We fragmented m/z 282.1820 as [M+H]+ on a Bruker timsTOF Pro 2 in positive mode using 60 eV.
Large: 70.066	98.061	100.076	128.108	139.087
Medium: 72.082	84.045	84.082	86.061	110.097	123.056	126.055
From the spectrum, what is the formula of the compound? C14H23N3O3. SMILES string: Cc1noc(C)c1N(C)CC(=O)N1CC(C)OC(C)C1.
